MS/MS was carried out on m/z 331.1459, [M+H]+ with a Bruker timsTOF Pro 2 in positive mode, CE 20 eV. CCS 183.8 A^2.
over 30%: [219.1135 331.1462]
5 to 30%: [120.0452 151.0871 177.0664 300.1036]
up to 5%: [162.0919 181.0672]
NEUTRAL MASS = 330.1380
PRECURSOR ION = C18H20FN2O3+
FRAGMENTS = 300.1036 C17H15FNO3+; 151.0871 C8H11N2O+
NEUTRAL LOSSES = CH5N (methylamine) to 300.1036
FORMULA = C18H19FN2O3
RDBE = 10
GROUPS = amide; benzene ring; aryl fluoride
SMILES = CNC(=O)c1ccc(NC(=O)CCCOc2ccccc2F)cc1
